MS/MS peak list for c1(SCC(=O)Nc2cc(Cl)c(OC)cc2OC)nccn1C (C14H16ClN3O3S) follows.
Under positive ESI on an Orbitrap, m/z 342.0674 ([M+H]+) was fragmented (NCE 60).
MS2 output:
196.0158 5
178.0497 7
155.0269 30
127.0320 100
113.0164 22
95.0600 14
83.0600 10
82.0522 8
